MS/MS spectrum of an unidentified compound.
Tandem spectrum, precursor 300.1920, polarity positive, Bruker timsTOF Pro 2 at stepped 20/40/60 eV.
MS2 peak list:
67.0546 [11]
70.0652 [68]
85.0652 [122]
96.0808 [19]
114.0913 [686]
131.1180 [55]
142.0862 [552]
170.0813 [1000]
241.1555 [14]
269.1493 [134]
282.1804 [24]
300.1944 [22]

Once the [M+H]+ adduct is accounted for, M = 300.1920 - 1.0073 = 299.1847 Da.
Exam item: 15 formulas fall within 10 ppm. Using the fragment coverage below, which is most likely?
C14H25N3O4 +0.7 ppm, 100%
C12H27F2N3OS +1.4 ppm, 78%
C8H26N7O3P +4.2 ppm, 41%
C10H21N9O2 +9.7 ppm, 56%
Result: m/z 142.0862 explained (C7H12NO2+, C14H25N3O4); not explained (C12H27F2N3OS).
Highest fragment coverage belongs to C14H25N3O4, which deviates by +0.7 ppm and has RDBE 4.
Diagnostic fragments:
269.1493 C13H21N2O4+, loss of methylamine (CH5N)
170.0813 C8H12NO3+, loss of C6H14N2O
142.0862 C7H12NO2+, loss of C7H14N2O2
114.0913 C6H12NO+, loss of C8H14N2O3
85.0652 C5H9O+, loss of C9H17N3O3
These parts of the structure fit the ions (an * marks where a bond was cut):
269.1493 *C(=O)C(C)(C)CNC(=O)CN1CCCCC(O)C1=O
170.0813 *C(=O)CN1CCCCC(O)C1=O
142.0862 *CN1CCCCC(O)C1=O
114.0913 *CC(C)(C)C(=O)NC
In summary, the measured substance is CNC(=O)C(C)(C)CNC(=O)CN1CCCCC(O)C1=O, of composition C14H25N3O4.
The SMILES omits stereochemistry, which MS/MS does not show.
